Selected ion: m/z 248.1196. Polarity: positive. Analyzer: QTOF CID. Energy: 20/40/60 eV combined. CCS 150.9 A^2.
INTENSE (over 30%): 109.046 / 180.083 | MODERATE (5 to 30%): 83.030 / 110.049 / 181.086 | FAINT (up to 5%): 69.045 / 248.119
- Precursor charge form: [M+H]+
- Suggest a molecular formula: C13H14FN3O
- Elucidated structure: O=C(Cc1ccccc1F)NCCn1ccnc1
